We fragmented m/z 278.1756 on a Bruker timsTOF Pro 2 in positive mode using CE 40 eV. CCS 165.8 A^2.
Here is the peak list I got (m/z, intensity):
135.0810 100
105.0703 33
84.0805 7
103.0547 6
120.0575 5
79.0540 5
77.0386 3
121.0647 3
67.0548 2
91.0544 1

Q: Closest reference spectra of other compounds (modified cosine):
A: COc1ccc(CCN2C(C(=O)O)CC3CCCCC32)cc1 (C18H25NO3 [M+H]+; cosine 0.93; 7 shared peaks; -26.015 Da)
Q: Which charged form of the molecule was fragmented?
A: [M+H]+
Q: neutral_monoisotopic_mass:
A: 277.1678
Q: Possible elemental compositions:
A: C16H23NO3 (+1.9 ppm), C14H20FN5 (-7.0 ppm), C9H20FN7O2 (+7.5 ppm); 8 CHNOPSFCl formulas within 10 ppm
Q: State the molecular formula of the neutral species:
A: C16H23NO3
Q: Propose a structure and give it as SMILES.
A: C1C(NC(=O)CC(C)c2ccccc2OC)CC1(C)O
